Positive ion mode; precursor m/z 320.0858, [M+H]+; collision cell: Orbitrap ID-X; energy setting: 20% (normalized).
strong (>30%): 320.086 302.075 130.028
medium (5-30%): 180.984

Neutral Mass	319.0779
Candidate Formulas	C13H16F2NO4P (+0.1 ppm), C12H18ClF4NS (+0.2 ppm), C18H13N3OS (+1.9 ppm), C7H16ClF2N7OS (-2.6 ppm), C17H18ClNOS (-3.9 ppm); 34 CHNOPSFCl formulas within 5 ppm
Formula	C18H13N3OS
Fragments	302.075 C18H12N3S+; 130.028 C8H4NO+
Smiles	Cc1nc(-c2ccccc2NC(=O)c2cccc(C#N)c2)cs1
